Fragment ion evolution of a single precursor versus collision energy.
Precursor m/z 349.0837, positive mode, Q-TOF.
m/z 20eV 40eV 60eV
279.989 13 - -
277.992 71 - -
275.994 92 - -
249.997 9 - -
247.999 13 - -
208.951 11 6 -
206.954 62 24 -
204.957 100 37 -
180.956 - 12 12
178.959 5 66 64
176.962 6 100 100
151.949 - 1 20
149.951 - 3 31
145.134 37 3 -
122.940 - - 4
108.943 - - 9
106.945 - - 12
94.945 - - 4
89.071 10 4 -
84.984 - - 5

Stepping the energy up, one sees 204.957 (C6H3Cl2N2O2+) lose its lead to 176.962 (C5H3Cl2N2O+).
1. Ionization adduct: [M+H]+
2. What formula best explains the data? C13H18Cl2N4O3
3. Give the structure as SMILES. CN(CC(=O)NC(C)(C)C)C(=O)Cn1ncc(Cl)c(Cl)c1=O
4. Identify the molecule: N-tert-butyl-2-[2-(4,5-dichloro-6-oxo-1,6-dihydropyridazin-1-yl)-N-methylacetamido]acetamide
